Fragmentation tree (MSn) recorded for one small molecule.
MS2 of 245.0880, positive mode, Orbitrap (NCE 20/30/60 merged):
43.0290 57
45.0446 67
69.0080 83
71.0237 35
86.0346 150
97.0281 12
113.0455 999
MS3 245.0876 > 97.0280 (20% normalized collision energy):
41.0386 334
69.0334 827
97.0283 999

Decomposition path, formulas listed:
C8H13N4O5+ -(C3H8N4O3)-> C5H5O2+
{"adduct": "[M+H]+", "formula": "C8H12N4O5", "class": "Organic oxygen compounds > Organooxygen compounds > Carbohydrates and carbohydrate conjugates", "np_class": "Carbohydrates > Nucleosides > Purine nucleos(t)ides", "smiles": "Nc1ncn(C2OC(CO)C(O)C2O)c(=O)n1", "name": "5-azacytidine"}
